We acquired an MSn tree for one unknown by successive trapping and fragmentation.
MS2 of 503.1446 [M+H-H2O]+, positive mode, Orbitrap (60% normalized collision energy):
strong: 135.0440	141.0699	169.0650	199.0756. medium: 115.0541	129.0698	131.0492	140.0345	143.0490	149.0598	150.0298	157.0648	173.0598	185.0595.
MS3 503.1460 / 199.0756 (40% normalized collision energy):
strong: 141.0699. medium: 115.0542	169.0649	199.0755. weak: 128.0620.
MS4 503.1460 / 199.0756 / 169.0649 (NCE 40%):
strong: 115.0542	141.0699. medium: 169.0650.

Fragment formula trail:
C27H23N2O8+, minus C14H12N2O6 gives C13H11O2+, minus CH2O gives C12H9O+
Formula: C27H24N2O9
Class: Organoheterocyclic compounds > Benzodioxoles
Smiles: c1c(C(O)(c2ccc3c(c2)OCO3)C2CCN(C(=O)Oc3ccc([N+](=O)[O-])cc3)CC2)ccc2c1OCO2
